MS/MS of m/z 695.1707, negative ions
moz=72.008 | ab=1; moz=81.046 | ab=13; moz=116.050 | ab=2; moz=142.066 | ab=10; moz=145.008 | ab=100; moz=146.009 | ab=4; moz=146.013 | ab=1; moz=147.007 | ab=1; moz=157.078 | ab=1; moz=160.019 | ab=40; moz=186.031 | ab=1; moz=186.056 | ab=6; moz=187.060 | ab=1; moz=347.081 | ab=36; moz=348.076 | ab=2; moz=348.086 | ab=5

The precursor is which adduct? [2M-H]-. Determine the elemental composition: C15H16N4O4S. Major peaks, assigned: 160.019 C4H6N3O2S-; 145.008 C4H5N2O2S-; 81.046 C4H5N2-. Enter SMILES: Cn1nccc1S(=O)(=O)NC(Cc1c[nH]c2ccccc12)C(=O)O. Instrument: Bruker timsTOF Pro 2. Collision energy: 60 eV. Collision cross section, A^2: 240.3.
